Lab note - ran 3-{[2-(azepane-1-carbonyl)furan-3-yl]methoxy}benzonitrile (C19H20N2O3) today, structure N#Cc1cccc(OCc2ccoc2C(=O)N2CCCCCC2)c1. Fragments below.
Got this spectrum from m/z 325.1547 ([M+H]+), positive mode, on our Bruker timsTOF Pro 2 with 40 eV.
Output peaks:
**+++, >30%** 109.0291, 206.1186
**++, 5-30%** 81.0343
**+, <5%** 82.0654, 96.0814, 97.0891
